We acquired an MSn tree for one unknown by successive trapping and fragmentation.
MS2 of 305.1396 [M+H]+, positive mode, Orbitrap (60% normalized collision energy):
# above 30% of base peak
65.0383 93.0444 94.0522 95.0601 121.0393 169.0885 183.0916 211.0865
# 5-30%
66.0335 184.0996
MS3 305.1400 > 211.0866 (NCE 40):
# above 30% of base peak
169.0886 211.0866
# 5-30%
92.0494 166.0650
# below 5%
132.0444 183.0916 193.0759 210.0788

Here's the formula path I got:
C18H17N4O+ -(C5H6N2)-> C13H11N2O+
- Based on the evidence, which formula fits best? C18H16N4O
- Structure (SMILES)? Cc1nnccc1C(=O)Nc1ccc(Cc2ccncc2)cc1
